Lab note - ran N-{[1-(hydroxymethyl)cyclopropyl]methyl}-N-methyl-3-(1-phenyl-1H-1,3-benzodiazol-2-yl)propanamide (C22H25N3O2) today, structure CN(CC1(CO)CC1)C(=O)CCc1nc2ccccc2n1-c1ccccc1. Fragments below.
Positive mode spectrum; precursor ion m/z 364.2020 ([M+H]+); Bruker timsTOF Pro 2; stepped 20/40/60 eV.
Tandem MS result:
low abundance (up to 5%): 267.113, 346.193. less abundant (5 to 30%): 206.085, 221.108. abundant (over 30%): 207.093, 249.104, 364.203.
